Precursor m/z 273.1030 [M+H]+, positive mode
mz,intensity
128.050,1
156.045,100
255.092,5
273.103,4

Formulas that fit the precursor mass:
C15H13FN2O2 (-1.4 ppm), C18H12N2O (+2.8 ppm), C10H22ClO4P (+4.8 ppm); 31 CHNOPSFCl formulas within 10 ppm
Which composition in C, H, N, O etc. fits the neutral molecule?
C18H12N2O
Structural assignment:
C#Cc1cccc(NC(=O)c2cccc3cccnc23)c1
MS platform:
Bruker timsTOF Pro 2
Collision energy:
20 eV
CCS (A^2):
166.0
